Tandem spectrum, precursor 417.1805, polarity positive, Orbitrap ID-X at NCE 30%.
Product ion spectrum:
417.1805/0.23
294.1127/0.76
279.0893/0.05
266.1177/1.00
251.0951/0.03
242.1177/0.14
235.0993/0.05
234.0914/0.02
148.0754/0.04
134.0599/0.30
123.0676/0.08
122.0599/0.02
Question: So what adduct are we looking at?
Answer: [M+H]+
Question: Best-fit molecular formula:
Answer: C25H24N2O4
Question: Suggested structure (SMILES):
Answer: COc1ccc(NC2=CC(c3cccc(OC)c3)N(c3ccc(OC)cc3)C2=O)cc1
Question: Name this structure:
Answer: 5-(3-methoxyphenyl)-1-(4-methoxyphenyl)-3-[(4-methoxyphenyl)amino]-1,5-dihydro-2H-pyrrol-2-one
